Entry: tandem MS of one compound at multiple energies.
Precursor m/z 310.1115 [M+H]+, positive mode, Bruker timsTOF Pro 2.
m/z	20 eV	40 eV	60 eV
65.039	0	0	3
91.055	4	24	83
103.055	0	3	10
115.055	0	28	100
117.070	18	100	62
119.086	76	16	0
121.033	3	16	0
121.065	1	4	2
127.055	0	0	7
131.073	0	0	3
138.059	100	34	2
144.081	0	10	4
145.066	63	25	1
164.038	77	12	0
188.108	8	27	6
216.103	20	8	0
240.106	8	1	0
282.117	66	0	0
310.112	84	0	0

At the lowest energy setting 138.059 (C4H12NO2S+) is the base peak; at the highest, 115.055 (C9H7+) is.
Fragments	282.117 C14H20NO3S+; 216.103 C13H14NO2+; 188.108 C12H14NO+; 164.038 C5H10NO3S+; 145.066 C10H9O+; 138.059 C4H12NO2S+; 121.033 C4H9O2S+; 119.086 C9H11+
Formula	C15H19NO4S
Smiles	CCS(=O)(=O)CCN1C(=O)CC(C)(c2ccccc2)C1=O
Name	1-[2-(ethanesulfonyl)ethyl]-3-methyl-3-phenylpyrrolidine-2,5-dione
